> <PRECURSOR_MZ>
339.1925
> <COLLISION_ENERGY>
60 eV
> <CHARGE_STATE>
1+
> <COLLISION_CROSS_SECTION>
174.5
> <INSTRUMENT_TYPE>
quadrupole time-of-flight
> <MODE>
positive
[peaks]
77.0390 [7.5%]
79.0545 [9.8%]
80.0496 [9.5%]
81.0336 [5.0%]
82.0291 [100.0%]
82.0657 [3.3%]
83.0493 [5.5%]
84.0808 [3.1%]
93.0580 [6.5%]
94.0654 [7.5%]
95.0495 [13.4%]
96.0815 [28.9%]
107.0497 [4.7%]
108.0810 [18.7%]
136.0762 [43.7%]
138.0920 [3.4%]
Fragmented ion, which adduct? [M+H]+
Elemental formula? C17H26N2O5
Compound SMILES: COC1(CO)CCCN(C(=O)C2(c3cc(C)no3)CCOCC2)C1
Exam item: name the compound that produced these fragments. {3-methoxy-1-[4-(3-methyl-1,2-oxazol-5-yl)oxane-4-carbonyl]piperidin-3-yl}methanol
